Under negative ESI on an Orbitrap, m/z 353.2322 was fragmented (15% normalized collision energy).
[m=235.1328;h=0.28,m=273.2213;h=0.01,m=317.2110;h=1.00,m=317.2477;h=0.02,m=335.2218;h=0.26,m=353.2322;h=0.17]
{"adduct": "[M-H]-", "candidate_formulas": "C14H27FN10 (-2.7 ppm), C20H34O5 (-3.2 ppm), C14H32F2N6S (+5.0 ppm); 12 CHNOPSFCl formulas within 5 ppm", "formula": "C20H34O5", "fragments": "335.2218 C20H31O4-, 317.2110 C20H29O3-, 235.1328 C14H19O3-", "class": "Lipids and lipid-like molecules / Fatty Acyls", "name": "alprostadil", "smiles": "CCCCCC(O)C=CC1C(O)CC(=O)C1CCCCCCC(=O)O", "reported_from": "Larix sibirica, Homo sapiens"}
